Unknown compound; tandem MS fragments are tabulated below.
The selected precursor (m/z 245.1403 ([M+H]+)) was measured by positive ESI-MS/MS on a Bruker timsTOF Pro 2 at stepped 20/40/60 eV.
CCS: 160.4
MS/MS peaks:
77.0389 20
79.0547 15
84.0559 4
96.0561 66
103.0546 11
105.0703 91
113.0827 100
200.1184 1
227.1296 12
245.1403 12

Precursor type [M+H]+; M(neutral) = 245.1403 - 1.0073 = 244.1330 Da.
Against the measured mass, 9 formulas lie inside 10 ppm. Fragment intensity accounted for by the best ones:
C5H18ClFN8 +1.3 ppm, 39%
C10H17FN4O2 -2.2 ppm, 93%
C13H16N4O +2.5 ppm, 100%
The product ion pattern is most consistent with C13H16N4O (mass error +2.5 ppm, RDBE 8).
Main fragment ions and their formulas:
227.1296 C13H15N4+, loss of water (H2O)
113.0827 C4H9N4+, loss of C9H8O
105.0703 C8H9+, loss of C5H8N4O
103.0546 C8H7+, loss of C5H10N4O
96.0561 C4H6N3+, loss of C9H11NO
84.0559 C3H6N3+, loss of C10H11NO
79.0547 C6H7+, loss of C7H10N4O
77.0389 C6H5+, loss of C7H12N4O; phenyl
Pieces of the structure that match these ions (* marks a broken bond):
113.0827 *NCc1n[nH]c(C)n1
105.0703 *Cc1cccc(C)c1
103.0546 *Cc1cccc(C)c1
96.0561 *Cc1n[nH]c(C)n1
The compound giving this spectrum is N-[(5-methyl-1H-1,2,4-triazol-3-yl)methyl]-2-(3-methylphenyl)acetamide, C13H16N4O, SMILES Cc1cccc(CC(=O)NCc2n[nH]c(C)n2)c1.
